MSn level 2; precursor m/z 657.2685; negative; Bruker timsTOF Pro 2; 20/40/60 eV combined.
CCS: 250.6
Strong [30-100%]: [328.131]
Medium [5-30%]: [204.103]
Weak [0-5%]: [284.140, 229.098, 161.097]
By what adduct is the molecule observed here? [2M-H]-. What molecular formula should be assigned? C17H19N3O4. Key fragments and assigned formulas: 328.131 C17H18N3O4-; 284.140 C16H18N3O2-; 204.103 C12H14NO2-. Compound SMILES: O=C(O)Cn1ccc(NC(=O)C2(c3ccccc3)CCOCC2)n1.
